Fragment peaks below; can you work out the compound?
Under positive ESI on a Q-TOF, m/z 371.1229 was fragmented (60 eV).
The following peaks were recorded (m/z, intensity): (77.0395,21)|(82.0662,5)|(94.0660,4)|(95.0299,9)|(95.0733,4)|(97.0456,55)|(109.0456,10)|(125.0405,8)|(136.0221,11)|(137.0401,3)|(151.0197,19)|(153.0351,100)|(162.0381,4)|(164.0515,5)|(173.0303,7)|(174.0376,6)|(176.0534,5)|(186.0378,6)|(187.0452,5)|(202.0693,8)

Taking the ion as [M+H]+, the neutral mass is 371.1229 - 1.0073 = 370.1156 Da.
Accurate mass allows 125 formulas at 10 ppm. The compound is C20H19FN2O2S (+1.3 ppm, 12 rings plus double bonds).
Observed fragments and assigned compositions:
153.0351 C8H6FO2+, loss of C12H14N2S
151.0197 C8H4FO2+, loss of C12H16N2S
109.0456 C7H6F+, loss of C13H14N2O2S; fluorobenzyl
97.0456 C6H6F+, loss of C14H14N2O2S
95.0299 C6H4F+, loss of C14H16N2O2S
Annotation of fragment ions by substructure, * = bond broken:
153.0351 *Cc1ccc(F)cc1C(=O)O
151.0197 *Cc1ccc(F)cc1C(=O)O
109.0456 *Cc1ccc(F)cc1*
97.0456 *c1ccc(F)cc1*
Annotated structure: 2-{[4-(1,3-benzothiazol-2-yl)piperidin-1-yl]methyl}-5-fluorobenzoic acid (C20H19FN2O2S), O=C(O)c1cc(F)ccc1CN1CCC(c2nc3ccccc3s2)CC1
